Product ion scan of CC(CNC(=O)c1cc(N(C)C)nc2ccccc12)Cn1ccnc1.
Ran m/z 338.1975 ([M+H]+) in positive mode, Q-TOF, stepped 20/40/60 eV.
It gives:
S [over 30%]: 130.065 / 144.081 / 171.092 / 199.087 / 270.161 / 338.198.
